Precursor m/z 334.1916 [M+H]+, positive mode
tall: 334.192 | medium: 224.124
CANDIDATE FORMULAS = C21H23N3O (+0.6 ppm), C8H22F3N9O2 (-1.6 ppm), C13H27N5O3S (+2.6 ppm), C18H24FN3O2 (-2.8 ppm), C20H28ClNO (-4.9 ppm); 14 CHNOPSFCl formulas within 5 ppm
FORMULA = C21H23N3O
INSTRUMENT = Orbitrap ID-X
COLLISION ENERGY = NCE 20
